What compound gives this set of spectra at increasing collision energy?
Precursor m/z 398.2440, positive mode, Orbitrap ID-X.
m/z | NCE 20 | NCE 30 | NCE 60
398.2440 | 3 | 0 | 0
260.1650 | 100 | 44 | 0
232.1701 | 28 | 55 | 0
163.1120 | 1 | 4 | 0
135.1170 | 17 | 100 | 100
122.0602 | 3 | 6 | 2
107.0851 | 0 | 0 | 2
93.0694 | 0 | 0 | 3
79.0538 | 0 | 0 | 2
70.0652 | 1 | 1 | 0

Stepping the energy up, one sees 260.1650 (C16H22NO2+) lose its lead to 135.1170 (C10H15+).
Q: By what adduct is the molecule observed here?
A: [M+H]+
Q: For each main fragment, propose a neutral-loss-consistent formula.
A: 260.1650 C16H22NO2+; 232.1701 C15H22NO+; 135.1170 C10H15+
Q: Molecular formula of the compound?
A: C23H31N3O3
Q: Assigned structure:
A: C1C2CC3CC1CC(C(=O)N1CCCC1C(=O)NCc1ccc(OC)nc1)(C2)C3
